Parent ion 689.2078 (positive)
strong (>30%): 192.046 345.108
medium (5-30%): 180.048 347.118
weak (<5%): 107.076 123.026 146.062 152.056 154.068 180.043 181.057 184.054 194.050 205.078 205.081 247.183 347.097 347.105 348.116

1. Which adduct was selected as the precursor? [2M+H]+
2. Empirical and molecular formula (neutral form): C18H17FN2O2S
3. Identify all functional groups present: amide, lactam, thioether, benzene ring, aryl fluoride
4. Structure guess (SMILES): CSc1cccc(N(C)C(=O)c2cc3c(cc2F)NC(=O)CC3)c1
5. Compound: 7-fluoro-N-methyl-N-[3-(methylsulfanyl)phenyl]-2-oxo-1,2,3,4-tetrahydroquinoline-6-carboxamide
6. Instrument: Bruker timsTOF Pro 2
7. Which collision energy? stepped 20/40/60 eV
